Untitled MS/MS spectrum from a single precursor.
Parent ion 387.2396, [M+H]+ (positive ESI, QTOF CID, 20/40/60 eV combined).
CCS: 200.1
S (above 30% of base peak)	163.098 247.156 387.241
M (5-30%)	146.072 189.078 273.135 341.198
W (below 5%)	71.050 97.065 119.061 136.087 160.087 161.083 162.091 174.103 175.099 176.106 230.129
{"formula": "C21H30N4O3", "smiles": "CCOC1CC(CC(=O)Nc2ncnc3c2c(C)c(C)n3CC2CCCO2)C1"}
